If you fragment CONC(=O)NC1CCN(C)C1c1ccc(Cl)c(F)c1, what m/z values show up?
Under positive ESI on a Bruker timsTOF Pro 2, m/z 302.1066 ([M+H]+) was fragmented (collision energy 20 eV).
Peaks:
DOMINANT (over 30%)	229.0909 [C11H15ClFN2+], 302.1070 [C13H18ClFN3O2+]
INTERMEDIATE (5 to 30%)	212.0645 [C11H12ClFN+], 255.0704 [C12H13ClFN2O+], 270.0809 [C12H14ClFN3O+]
MINOR (up to 5%)	211.0561 [C11H11ClFN+]
Ion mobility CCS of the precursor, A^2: 169.2
